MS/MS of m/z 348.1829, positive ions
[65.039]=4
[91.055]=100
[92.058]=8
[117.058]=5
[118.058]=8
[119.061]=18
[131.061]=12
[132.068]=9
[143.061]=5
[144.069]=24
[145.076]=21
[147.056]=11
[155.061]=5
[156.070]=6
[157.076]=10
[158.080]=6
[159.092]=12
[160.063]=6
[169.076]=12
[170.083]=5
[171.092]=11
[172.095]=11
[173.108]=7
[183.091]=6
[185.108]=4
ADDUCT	[M+H]+
CANDIDATE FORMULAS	C14H26ClF4N3 (+1.4 ppm), C20H21N5O (+2.9 ppm), C12H22F5N5O (+3.4 ppm), C19H25NO5 (+6.8 ppm); 38 CHNOPSFCl formulas within 10 ppm
FORMULA	C20H21N5O
FRAGMENTS	145.076 C9H9N2+, 144.069 C9H8N2+, 91.055 C7H7+
RDBE	13
NAME	1-benzyl-N-[2-(pyrrolidin-1-yl)phenyl]-1H-1,2,3-triazole-4-carboxamide
SMILES	O=C(Nc1ccccc1N1CCCC1)c1cn(Cc2ccccc2)nn1
INSTRUMENT	Bruker timsTOF Pro 2
COLLISION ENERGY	60 eV
CCS	189.0
